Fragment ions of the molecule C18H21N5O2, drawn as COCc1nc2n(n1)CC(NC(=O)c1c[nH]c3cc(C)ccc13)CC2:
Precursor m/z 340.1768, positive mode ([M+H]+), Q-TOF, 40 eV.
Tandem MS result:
130.0657 | 4 [C9H8N+],
134.0720 | 100 [C7H8N3+],
144.0813 | 4,
151.0983 | 2 [C7H11N4+],
152.0825 | 2 [C7H10N3O+],
158.0606 | 62 [C10H8NO+],
177.0780 | 27 [C8H9N4O+],
253.1092 | 5,
265.1090 | 6 [C15H13N4O+],
291.1256 | 9 [C17H15N4O+],
308.1517 | 12 [C17H18N5O+]
Ion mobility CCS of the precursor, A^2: 187.2
